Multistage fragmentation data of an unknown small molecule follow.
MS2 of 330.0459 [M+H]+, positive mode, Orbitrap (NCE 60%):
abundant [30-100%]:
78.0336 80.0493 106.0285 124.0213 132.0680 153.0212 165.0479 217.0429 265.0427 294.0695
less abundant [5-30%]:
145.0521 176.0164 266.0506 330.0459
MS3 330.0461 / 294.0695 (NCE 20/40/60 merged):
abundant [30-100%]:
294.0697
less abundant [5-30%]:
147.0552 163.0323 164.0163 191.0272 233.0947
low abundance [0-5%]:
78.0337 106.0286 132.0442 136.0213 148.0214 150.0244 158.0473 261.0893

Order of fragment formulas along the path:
C16H13ClN3OS+, minus ClH gives C16H12N3OS+
Molecular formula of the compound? C16H12ClN3OS
SMILES: Cc1nc(Nc2ccc(Cl)cc2)sc1C(=O)c1ccncc1
Record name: [2-(4-chloroanilino)-4-methyl-1,3-thiazol-5-yl](4-pyridinyl)methanone
